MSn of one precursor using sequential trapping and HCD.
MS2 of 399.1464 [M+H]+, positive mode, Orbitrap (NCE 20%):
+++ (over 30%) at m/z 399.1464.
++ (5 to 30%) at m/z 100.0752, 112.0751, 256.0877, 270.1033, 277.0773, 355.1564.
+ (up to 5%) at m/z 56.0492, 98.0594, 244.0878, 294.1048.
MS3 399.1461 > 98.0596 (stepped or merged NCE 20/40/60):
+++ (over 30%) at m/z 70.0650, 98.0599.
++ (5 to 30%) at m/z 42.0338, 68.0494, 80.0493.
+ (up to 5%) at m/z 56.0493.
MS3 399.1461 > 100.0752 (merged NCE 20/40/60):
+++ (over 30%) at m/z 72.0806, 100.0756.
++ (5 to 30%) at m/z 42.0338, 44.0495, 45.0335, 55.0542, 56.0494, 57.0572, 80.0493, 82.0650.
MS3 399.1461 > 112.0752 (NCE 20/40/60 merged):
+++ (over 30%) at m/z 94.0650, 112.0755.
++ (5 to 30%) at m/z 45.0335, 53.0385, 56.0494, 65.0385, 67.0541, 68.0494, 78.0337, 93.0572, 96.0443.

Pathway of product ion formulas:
C20H20FN4O4+ -(C15H12FN3O3)-> C5H8NO+
C20H20FN4O4+ -(C15H10FN3O3)-> C5H10NO+
C20H20FN4O4+ -(C14H10FN3O3)-> C6H10NO+
Q: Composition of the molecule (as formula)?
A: C20H19FN4O4
Q: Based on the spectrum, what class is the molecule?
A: Organoheterocyclic compounds > Quinolines and derivatives > Quinoline carboxylic acids
Q: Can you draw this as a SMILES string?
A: N#Cc1c(N2CC3NCCOC3C2)c(F)cc2c(=O)c(C(=O)O)cn(C3CC3)c12
Q: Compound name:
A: Finafloxacin
